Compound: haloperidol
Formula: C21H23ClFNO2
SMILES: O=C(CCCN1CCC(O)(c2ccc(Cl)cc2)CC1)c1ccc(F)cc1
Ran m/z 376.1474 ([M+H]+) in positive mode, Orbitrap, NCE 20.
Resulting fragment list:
mz,intensity,formula
376.147,77,C21H24ClFNO2+
358.137,12,C21H22ClFNO+
194.073,2,C11H13ClN+
165.071,100,C10H10FO+
